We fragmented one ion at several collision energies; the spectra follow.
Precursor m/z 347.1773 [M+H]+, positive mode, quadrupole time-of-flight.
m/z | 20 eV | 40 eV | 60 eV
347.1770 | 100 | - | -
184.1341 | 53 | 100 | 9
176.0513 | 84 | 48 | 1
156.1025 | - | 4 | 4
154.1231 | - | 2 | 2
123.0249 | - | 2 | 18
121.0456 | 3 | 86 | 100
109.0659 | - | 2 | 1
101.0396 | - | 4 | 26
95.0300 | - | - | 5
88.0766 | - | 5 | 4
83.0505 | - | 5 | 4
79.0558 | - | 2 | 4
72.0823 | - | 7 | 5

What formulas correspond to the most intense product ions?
184.1341 C10H18NO2+, 176.0513 C10H7FNO+
Which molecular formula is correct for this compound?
C19H23FN2O3
Q: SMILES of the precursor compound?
c1(CN2CCOCC3(CCOCC3)C2)ncc(-c2ccc(F)cc2)o1
